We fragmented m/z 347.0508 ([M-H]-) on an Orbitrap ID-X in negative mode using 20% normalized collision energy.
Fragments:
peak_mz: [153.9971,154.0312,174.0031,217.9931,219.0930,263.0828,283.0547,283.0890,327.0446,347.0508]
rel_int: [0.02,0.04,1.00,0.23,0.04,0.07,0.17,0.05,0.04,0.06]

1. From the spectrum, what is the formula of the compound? C16H13FN2O4S
2. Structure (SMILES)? O=C(O)c1ccc(S(=O)(=O)NCc2cc3ccccc3[nH]2)c(F)c1
